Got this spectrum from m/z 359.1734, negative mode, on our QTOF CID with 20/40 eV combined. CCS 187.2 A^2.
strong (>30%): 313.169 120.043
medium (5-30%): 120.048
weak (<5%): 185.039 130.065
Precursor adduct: [M+HCOO]-
What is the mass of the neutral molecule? 314.1743
Give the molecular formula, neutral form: C17H22N4O2
How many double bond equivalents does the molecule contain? 9
Putative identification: N-{[1-(2-cyclopropyl-2-ethoxyethyl)-1H-1,2,3-triazol-4-yl]methyl}benzamide
SMILES: CCOC(Cn1cc(CNC(=O)c2ccccc2)nn1)C1CC1
